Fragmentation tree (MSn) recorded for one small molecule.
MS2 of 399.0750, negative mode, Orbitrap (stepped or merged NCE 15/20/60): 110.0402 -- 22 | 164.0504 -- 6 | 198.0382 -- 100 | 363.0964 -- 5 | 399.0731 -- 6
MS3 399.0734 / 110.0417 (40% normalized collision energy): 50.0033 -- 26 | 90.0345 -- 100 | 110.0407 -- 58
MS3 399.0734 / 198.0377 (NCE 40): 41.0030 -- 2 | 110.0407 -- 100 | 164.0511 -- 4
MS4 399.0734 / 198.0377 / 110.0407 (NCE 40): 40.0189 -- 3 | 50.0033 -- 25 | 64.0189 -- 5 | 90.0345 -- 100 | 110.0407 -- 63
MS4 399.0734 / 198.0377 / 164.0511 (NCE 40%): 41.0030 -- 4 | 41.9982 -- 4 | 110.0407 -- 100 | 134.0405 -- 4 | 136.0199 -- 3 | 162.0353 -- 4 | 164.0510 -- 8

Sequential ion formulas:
C18H18ClF2N2O2S-, minus C12H13ClFNO2S gives C6H5FN-
1. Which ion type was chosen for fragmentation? [M+Cl]-
2. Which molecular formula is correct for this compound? C18H18F2N2O2S
3. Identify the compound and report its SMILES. O=C(CCSCCC(=O)Nc1cccc(F)c1)Nc1cccc(F)c1
